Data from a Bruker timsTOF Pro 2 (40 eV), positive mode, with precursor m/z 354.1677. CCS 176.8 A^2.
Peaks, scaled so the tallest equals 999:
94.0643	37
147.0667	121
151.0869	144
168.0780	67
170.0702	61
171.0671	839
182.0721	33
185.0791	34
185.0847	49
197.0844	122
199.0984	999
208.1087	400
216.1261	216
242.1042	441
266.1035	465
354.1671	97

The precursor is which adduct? [M+H]+. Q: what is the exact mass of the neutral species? 353.1600. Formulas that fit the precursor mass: C17H19N7O2 (+1.1 ppm), C13H27N3O6S (-4.6 ppm), C19H28ClNOS (+6.8 ppm), C16H26F3NO2S (-9.1 ppm); 52 CHNOPSFCl formulas within 10 ppm. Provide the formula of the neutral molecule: C17H19N7O2. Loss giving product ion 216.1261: C6H6N2O2. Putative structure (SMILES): Cn1c(N2CCC(Nc3ncc4cccnc4n3)C2)cc(=O)n(C)c1=O.
